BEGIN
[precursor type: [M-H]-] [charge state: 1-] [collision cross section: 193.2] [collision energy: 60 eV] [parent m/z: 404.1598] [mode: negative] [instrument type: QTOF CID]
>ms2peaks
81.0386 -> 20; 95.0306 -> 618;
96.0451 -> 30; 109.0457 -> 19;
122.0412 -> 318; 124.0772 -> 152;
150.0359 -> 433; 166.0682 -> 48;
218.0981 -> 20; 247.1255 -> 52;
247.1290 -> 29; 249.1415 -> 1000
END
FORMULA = C21H22F3N3O2
SMILES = O=C(CC1CCCN(C(=O)Nc2ccc(F)c(F)c2)C1)NCc1ccc(F)cc1
